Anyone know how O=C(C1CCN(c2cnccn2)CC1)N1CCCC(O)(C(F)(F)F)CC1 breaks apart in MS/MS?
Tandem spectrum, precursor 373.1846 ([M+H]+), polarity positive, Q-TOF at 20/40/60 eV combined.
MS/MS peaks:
30-100%: 373.1853 [C17H24F3N4O2+]; 190.0981; 108.0562 [C5H6N3+]
5-30%: 162.1034; 134.0721; 184.0950 [C7H13F3NO+]
0-5%: 160.0879; 172.0877; 278.1367 [C13H19F3NO2+]
